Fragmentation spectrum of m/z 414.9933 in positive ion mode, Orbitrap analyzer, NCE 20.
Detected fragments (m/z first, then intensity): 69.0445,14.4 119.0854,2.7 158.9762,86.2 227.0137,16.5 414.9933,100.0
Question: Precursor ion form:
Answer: [M+H]+
Question: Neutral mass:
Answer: 413.9860
Question: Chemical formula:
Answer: C18H14Cl4N2O
Question: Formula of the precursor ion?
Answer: C18H15Cl4N2O+
Question: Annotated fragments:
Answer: 227.0137 C10H9Cl2N2+, 158.9762 C7H5Cl2+, 69.0445 C3H5N2+
Question: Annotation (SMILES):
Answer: Clc1ccc(COC(Cn2ccnc2)c2ccc(Cl)cc2Cl)c(Cl)c1
Question: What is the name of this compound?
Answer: Miconazole
